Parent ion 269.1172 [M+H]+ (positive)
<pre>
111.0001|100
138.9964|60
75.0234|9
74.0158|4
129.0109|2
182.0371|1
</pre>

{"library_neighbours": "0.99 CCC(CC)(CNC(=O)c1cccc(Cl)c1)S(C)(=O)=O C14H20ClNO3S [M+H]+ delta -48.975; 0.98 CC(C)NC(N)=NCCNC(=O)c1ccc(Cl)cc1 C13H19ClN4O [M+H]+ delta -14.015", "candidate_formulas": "C8H18FN4O3P (-0.5 ppm), C7H14F2N6O3 (+1.4 ppm), C12H17ClN4O (+3.1 ppm), C7H17FN6O2S (-6.9 ppm), C8H21N4O2PS (-8.8 ppm); 26 CHNOPSFCl formulas within 10 ppm", "formula": "C12H17ClN4O", "fragments": "138.9964 C7H4ClO+, 111.0001 C6H4Cl+, 75.0234 C6H3+, 74.0158 C6H2+", "groups": "amide, guanidine, benzene ring, aryl chloride", "smiles": "CCNC(N)=NCCNC(=O)c1ccc(Cl)cc1", "instrument": "Bruker timsTOF Pro 2", "collision_energy": "60 eV", "ccs": "166.3"}
